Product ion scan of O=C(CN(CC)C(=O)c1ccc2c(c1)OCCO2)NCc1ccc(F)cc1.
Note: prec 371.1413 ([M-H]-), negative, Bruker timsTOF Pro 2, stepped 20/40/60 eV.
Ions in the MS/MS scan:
above 30% of base peak	220.0979 [C12H14NO3-], 371.1410 [C20H20FN2O4-]
5-30%	135.0453 [C8H7O2-], 192.0661 [C10H10NO3-], 206.0491, 235.0876
below 5%	109.0300 [C6H5O2-], 121.0305, 190.0490 [C10H8NO3-], 206.0457, 246.0795 [C13H12NO4-], 286.0846, 286.0895
